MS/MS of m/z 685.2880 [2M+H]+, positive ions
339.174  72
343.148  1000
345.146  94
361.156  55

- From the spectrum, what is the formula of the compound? C19H22N2O2S
- How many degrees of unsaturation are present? 10
- Top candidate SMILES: O=C(NC)c1ccc(CN(C)C(=O)c2cc3c(s2)CCCC3)cc1
- Instrument: Bruker timsTOF Pro 2
- CE: 20 eV
- Collision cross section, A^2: 256.4
